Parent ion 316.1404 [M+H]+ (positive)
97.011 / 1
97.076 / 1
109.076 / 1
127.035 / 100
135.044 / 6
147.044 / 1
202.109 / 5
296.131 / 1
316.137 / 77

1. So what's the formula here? C15H17N5O3
2. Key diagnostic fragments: 135.044 = methylenedioxybenzyl or methoxybenzoyl
3. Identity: 5-[4-(1,3-benzodioxol-5-ylmethyl)-1-piperazinyl]-1,2,4-triazin-3(2H)-one
4. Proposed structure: C1CN(Cc2ccc3c(c2)OCO3)CCN1c1cn[nH]c(=O)n1
5. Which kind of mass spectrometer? Orbitrap ID-X
6. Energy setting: stepped or merged NCE 20/45/60
